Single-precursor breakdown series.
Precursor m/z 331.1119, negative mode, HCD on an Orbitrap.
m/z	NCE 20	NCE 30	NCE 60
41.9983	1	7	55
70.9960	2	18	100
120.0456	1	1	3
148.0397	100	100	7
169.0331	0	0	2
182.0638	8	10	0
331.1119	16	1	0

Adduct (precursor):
[M-H]-
Formula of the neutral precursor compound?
C17H20N2O3S
In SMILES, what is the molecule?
Cc1nc(C2CCCOC2)sc1C(=O)NCc1cccc(O)c1
Which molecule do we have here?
N-[(3-hydroxyphenyl)methyl]-4-methyl-2-(oxan-3-yl)-1,3-thiazole-5-carboxamide
